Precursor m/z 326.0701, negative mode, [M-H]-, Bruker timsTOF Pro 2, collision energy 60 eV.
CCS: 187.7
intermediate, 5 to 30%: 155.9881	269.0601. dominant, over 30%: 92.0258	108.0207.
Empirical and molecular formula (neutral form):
C14H17NO6S
Structural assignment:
O=C(O)COc1ccc(S(=O)(=O)N2CCC23CCOC3)cc1
